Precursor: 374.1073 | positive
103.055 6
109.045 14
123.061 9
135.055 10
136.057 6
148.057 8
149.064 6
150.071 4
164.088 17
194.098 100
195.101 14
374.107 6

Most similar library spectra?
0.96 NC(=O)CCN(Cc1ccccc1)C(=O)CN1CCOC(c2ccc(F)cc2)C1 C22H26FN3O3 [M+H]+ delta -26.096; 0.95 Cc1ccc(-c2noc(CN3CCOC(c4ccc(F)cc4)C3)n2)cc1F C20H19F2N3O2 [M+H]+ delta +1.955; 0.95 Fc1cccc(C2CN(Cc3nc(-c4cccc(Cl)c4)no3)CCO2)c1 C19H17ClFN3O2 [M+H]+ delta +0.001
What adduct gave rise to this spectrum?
[M+H]+
Which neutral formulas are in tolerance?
C19H17ClFN3O2 (+1.9 ppm), C10H21FN5O5PS (+4.1 ppm), C16H15N5O6 (-5.9 ppm); 114 CHNOPSFCl formulas within 10 ppm
Chemical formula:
C19H17ClFN3O2
Diagnostic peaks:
109.045 = fluorobenzyl
Groups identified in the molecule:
tertiary amine, benzene ring, morpholine, aryl fluoride, aryl chloride
Write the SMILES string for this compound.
c1(-c2noc(CN3CCOC(c4ccc(F)cc4)C3)n2)cccc(Cl)c1
Identified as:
4-{[3-(3-chlorophenyl)-1,2,4-oxadiazol-5-yl]methyl}-2-(4-fluorophenyl)morpholine
Instrument:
Bruker timsTOF Pro 2
Energy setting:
20/40/60 eV combined
Collision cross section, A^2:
194.4
